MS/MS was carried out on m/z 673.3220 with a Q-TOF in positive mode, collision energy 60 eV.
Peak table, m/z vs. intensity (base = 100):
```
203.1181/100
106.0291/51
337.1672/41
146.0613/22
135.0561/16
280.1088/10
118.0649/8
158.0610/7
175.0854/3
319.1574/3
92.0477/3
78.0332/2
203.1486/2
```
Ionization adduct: [2M+H]+. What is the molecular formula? C19H20N4O2. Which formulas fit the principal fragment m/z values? 337.1672 C19H21N4O2+, 203.1181 C12H15N2O+, 106.0291 C6H4NO+. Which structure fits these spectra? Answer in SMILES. C(NC(=O)c1cccnc1)C1CC(=O)N(C2CC2)C1c1cccnc1.
